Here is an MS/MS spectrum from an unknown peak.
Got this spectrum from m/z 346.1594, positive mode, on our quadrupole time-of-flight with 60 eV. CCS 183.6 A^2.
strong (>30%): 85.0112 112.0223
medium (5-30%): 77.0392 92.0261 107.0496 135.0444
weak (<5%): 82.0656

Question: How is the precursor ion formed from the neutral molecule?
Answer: [M+H]+
Question: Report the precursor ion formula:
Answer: C18H24N3O2S+
Question: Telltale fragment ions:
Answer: 135.0444 = methylenedioxybenzyl or methoxybenzoyl, 77.0392 = phenyl
Question: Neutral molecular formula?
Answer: C18H23N3O2S
Question: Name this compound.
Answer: 3-methoxy-N-[(4-methyl-1,3-thiazol-5-yl)methyl]-N-[(pyrrolidin-3-yl)methyl]benzamide
Question: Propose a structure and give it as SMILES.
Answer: c1ccc(C(=O)N(Cc2scnc2C)CC2CCNC2)cc1OC
